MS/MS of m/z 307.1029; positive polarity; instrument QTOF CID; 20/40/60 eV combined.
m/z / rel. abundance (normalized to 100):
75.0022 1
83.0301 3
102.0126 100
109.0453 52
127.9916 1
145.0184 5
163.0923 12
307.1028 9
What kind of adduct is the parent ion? [M+H]+
What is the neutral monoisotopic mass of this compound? 306.0951
Key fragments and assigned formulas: 163.0923 C11H12F+; 145.0184 C3H5N4OS+; 109.0453 C7H6F+; 102.0126 C2H4N3S+
The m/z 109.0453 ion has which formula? C7H6F+
Is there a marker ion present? 109.0453 = fluorobenzyl
Elemental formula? C14H15FN4OS
Write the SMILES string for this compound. O=C(Nc1nncs1)NC(c1ccc(F)cc1)C1CCC1
Name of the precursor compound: 1-[cyclobutyl(4-fluorophenyl)methyl]-3-(1,3,4-thiadiazol-2-yl)urea
